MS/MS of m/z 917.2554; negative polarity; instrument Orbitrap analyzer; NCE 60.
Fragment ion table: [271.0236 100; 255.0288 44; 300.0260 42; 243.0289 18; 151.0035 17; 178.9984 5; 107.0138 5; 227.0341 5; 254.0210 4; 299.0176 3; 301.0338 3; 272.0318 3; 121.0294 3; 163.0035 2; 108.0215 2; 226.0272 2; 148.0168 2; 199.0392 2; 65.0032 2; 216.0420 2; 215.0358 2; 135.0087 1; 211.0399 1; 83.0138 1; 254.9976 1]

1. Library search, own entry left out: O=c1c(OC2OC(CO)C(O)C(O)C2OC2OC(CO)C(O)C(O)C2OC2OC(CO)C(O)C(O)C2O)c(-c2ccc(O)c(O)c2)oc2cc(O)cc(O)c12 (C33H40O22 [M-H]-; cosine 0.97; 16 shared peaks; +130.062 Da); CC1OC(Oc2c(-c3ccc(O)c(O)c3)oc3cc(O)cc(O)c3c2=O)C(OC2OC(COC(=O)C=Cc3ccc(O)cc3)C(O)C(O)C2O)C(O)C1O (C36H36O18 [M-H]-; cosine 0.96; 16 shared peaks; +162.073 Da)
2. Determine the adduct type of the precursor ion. [M-H]-
3. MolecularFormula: C39H50O25
4. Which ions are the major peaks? 300.0260 C15H8O7-, 299.0176 C15H7O7-, 271.0236 C14H7O6-, 255.0288 C14H7O5-, 254.0210 C14H6O5-, 151.0035 C7H3O4-, 107.0138 C6H3O2-
5. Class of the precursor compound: Flavonoids / Flavonoid glycosides
6. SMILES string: CC1OC(OCC2OC(Oc3c(-c4ccc(O)c(O)c4)oc4cc(O)cc(O)c4c3=O)C(OC3OC(C)C(O)C(OC4OC(CO)C(O)C(O)C4O)C3O)C(O)C2O)C(O)C(O)C1O
7. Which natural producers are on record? Monteverdia aquifolia
